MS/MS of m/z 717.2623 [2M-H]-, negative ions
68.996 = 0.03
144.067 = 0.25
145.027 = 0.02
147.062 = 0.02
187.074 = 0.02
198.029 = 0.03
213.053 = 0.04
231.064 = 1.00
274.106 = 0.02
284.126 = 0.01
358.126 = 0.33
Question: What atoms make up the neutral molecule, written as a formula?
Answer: C17H20F3NO4
Question: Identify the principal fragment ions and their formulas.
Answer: 144.067 C6H10NO3-
Question: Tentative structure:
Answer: CC(CC(=O)N1CCOC(CC(=O)O)C1)c1ccccc1C(F)(F)F
Question: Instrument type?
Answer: Bruker timsTOF Pro 2
Question: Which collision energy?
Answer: 60 eV
Question: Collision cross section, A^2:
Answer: 251.9
